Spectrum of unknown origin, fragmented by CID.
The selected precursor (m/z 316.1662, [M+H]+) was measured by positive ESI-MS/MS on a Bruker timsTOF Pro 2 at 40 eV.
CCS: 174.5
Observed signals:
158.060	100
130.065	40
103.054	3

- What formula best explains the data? C17H21N3O3
- Moieties: amide; benzene ring; indole
- Tentative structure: C1CC(CNC(=O)c2cccc3c2ccn3C)(C(N)=O)CCO1
